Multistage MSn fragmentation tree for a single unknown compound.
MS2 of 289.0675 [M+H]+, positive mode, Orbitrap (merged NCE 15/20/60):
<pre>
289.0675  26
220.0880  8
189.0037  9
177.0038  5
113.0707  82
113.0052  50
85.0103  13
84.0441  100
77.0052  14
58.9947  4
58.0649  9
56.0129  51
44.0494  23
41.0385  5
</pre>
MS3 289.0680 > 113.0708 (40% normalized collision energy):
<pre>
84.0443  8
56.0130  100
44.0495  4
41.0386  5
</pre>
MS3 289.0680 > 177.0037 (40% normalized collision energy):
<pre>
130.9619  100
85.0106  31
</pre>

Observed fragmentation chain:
C11H17N2O3S2+ -(C6H8O2S2)-> C5H9N2O+
C11H17N2O3S2+ -(C5H8N2O)-> C6H9O2S2+
Question: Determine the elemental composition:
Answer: C11H16N2O3S2
Question: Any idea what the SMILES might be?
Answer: CCS(=O)(=O)c1ccc(CNC(=O)N2CCC2)s1
